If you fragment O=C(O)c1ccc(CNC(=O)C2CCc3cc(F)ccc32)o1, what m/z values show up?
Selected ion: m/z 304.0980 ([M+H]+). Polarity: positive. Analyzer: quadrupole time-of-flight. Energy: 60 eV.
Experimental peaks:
mz_array = [79.0179,135.0612,115.0547,97.0289,125.0237,133.0459,69.0337,109.0456,146.0533,127.0571,147.0627,127.0531,81.0326];
intensity_array = [100,73,42,34,31,29,15,14,8,5,4,3,3];
label = ["C5H3O+","C9H8F+","C9H7+","C5H5O2+","C6H5O3+","C9H6F+","C4H5O+","C7H6F+","C10H7F+","","C10H8F+","","C5H5O+"]
Ion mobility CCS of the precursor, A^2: 168.3
